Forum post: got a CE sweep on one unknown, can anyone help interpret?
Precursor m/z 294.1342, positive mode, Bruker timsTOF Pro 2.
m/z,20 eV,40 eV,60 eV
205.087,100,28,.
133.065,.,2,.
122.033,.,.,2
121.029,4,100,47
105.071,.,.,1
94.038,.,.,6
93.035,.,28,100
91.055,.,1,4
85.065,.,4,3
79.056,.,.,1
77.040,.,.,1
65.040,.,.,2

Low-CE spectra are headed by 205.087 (C12H13O3+); high-CE spectra are headed by 93.035 (C6H5O+).
adduct	[M+H]+
fragments	205.087 C12H13O3+, 121.029 C7H5O2+, 93.035 C6H5O+
formula	C15H19NO5
smiles	CC(NC(=O)c1cccc(OCC2CCCO2)c1)C(=O)O
name	(2S)-2-({3-[(oxolan-2-yl)methoxy]phenyl}formamido)propanoic acid
